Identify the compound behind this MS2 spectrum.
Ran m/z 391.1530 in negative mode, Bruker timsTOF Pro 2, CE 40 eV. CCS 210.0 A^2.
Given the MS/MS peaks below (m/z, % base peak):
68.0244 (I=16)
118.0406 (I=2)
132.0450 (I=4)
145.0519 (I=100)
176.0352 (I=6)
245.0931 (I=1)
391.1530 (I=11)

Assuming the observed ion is [M-H]-, M is 391.1530 + 1.0073 = 392.1603 Da.
Note: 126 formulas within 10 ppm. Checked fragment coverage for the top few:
C17H21FN6O4 -1.4 ppm, 100%
C20H20N6O3 +1.5 ppm, 100%
C18H22F2N6S +2.1 ppm, 100%
Result: C20H20N6O3 (+1.5 ppm, RDBE 14). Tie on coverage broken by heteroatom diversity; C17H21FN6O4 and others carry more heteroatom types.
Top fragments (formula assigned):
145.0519 C7H5N4-, loss of C13H14N2O3
132.0450 C8H6NO-, loss of C12H13N5O2
68.0244 C2H2N3-, loss of C18H17N3O3
Fragmentation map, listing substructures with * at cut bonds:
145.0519 *c1ccnc(-n2cncn2)c1
68.0244 *n1cncn1
Hence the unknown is Cc1ccc(NC(=O)c2ccnc(-n3cncn3)c2)cc1C(=O)N1CCOCC1, corresponding to C20H20N6O3.
